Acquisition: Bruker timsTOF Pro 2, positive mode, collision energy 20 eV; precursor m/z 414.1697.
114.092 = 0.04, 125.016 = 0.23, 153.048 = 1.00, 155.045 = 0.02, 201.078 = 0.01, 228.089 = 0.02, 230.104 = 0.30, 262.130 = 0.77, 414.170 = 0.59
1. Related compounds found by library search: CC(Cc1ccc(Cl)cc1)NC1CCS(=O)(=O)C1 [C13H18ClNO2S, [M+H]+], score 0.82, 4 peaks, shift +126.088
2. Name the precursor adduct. [M+H]+
3. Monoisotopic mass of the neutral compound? 413.1619
4. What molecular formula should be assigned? C21H24ClN5O2
5. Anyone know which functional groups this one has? methoxy; tertiary amine; benzene ring; piperidine; aryl chloride
6. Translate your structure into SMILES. CCC(c1ccc(Cl)cc1)N1CCC(OC)(c2nc(-c3cnccn3)no2)CC1
